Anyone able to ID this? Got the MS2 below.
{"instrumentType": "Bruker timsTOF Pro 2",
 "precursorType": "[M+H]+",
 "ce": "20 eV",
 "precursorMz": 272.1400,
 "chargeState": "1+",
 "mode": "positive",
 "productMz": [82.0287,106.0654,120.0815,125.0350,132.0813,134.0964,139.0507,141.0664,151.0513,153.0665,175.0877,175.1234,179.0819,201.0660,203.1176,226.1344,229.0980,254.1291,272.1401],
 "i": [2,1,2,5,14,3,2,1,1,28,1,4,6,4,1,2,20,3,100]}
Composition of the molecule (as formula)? C15H17N3O2. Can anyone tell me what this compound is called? 1-(1,2-oxazole-3-carbonyl)-4-phenyl-1,4-diazepane. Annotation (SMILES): O=C(c1ccon1)N1CCCN(c2ccccc2)CC1.
